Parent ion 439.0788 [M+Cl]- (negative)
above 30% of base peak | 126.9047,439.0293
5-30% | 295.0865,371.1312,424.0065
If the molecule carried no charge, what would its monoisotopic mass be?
404.1094
Chemical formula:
C21H21FO5S
What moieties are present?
alcohol, benzene ring, thiophene, aryl fluoride
What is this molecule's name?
Ipragliflozin
Proposed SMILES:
OCC1OC(c2ccc(F)c(Cc3cc4ccccc4s3)c2)C(O)C(O)C1O
Instrument:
Orbitrap ID-X, MSn scans merged into one pseudo-MS2
Collision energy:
merged NCE 20/30/40/60
